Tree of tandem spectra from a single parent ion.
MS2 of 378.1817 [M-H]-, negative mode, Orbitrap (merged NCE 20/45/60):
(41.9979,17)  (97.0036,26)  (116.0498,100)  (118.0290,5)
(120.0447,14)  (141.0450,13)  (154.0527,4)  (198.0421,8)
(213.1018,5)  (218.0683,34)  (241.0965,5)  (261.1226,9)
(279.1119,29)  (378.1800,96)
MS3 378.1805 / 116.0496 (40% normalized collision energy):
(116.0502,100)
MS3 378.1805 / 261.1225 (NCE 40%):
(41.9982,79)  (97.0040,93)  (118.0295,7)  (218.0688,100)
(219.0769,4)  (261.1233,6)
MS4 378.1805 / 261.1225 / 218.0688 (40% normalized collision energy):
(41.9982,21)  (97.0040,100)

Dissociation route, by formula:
C22H24N3O3-, minus C14H18N2O3 gives C8H6N-
C22H24N3O3-, minus C8H7N gives C14H17N2O3-, minus C3H7 gives C11H10N2O3-
Molecular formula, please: C22H25N3O3
Best-matching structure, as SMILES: COc1ccc(CNC(=O)C(NC(=O)c2cc3ccccc3[nH]2)C(C)C)cc1
Name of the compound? EiM08-08769
